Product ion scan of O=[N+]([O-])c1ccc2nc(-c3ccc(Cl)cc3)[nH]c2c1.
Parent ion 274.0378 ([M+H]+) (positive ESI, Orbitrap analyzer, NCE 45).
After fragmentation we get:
mz_array: [216.0451, 228.0450, 244.0401, 260.0348, 274.0383]
intensity_array: [5, 100, 3, 16, 3]
